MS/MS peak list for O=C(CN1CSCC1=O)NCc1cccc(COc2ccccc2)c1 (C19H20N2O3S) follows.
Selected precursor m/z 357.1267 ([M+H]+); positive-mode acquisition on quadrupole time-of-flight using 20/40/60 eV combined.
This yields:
<p m="105.0702" h="0.21"/>, <p m="116.0172" h="0.11"/>, <p m="149.0422" h="0.11"/>, <p m="177.0376" h="0.10"/>, <p m="179.0859" h="0.15"/>, <p m="182.0732" h="0.12"/>, <p m="197.0969" h="1.00"/>, <p m="263.0864" h="0.10"/>
CCS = 179.7
